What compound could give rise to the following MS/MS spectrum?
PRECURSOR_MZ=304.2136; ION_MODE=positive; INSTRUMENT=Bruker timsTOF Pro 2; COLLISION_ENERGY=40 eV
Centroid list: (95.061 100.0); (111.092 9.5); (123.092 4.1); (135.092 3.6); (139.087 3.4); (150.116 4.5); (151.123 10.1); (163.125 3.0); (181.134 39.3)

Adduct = [M+H]+
Formula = C16H25N5O
Smiles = Cc1nn(C)c(C)c1C1OCCC1CNCc1cnn(C)c1
Name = [(1-methyl-1H-pyrazol-4-yl)methyl]({[2-(1,3,5-trimethyl-1H-pyrazol-4-yl)oxolan-3-yl]methyl})amine
